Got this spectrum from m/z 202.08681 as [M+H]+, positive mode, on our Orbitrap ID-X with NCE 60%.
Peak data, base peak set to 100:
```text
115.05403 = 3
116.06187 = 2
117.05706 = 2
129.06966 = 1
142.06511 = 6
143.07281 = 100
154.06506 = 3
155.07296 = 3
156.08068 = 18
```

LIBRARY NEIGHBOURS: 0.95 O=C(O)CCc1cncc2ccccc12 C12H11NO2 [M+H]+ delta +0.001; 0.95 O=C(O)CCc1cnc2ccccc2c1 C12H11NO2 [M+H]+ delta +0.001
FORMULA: C12H11NO2
FRAGMENTS: 156.08068 C11H10N+, 155.07296 C11H9N+, 154.06506 C11H8N+, 143.07281 C10H9N+, 142.06511 C10H8N+
SMILES: O=C(O)CCc1ccnc2ccccc12
NAME: 4-quinolinepropanoic acid
